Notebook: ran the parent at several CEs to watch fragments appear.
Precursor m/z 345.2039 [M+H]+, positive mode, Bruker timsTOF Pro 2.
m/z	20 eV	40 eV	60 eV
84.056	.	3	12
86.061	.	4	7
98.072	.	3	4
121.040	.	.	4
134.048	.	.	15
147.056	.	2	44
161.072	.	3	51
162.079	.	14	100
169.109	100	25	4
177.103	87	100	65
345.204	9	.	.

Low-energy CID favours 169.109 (C7H13N4O+), whereas high-energy CID favours 162.079 (C7H8N5+).
{"fragments": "177.103 C10H13N2O+, 169.109 C7H13N4O+, 162.079 C7H8N5+, 161.072 C9H9N2O+, 147.056 C8H7N2O+, 134.048 C5H4N5+, 84.056 C3H6N3+", "formula": "C17H24N6O2", "smiles": "Cn1cnnc1C1CN(C(=O)Nc2ccc(C(C)(C)C)nc2)CCO1"}
